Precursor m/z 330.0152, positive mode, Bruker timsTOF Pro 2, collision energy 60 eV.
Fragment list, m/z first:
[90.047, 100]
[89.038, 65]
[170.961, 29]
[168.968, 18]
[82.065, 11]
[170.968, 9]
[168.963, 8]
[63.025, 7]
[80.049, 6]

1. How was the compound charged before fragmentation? [M+H-NH3]+
2. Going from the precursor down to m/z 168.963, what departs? C6H11NO2S
3. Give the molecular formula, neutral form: C13H19BrN2O2S
4. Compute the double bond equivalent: 5
5. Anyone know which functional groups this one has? primary amine, sulfonamide, benzene ring, piperidine, aryl bromide
6. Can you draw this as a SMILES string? Cc1cc(S(=O)(=O)N2CCC(N)CC2C)ccc1Br
7. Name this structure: 1-(4-bromo-3-methylbenzenesulfonyl)-2-methylpiperidin-4-amine
